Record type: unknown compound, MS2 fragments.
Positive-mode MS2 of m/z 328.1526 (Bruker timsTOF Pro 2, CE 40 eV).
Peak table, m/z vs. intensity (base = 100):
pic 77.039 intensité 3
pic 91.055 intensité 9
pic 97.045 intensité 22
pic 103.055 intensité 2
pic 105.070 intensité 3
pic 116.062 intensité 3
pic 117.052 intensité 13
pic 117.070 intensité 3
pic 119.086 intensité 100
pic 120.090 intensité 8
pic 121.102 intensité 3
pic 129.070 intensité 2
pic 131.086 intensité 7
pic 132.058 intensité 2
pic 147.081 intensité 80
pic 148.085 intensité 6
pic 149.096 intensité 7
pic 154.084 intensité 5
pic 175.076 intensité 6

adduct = [M+H]+
formula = C17H20F3NO2
smiles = Cc1cc2c(cc1C)OC(C(=O)NCC1(C(F)(F)F)CCC1)C2
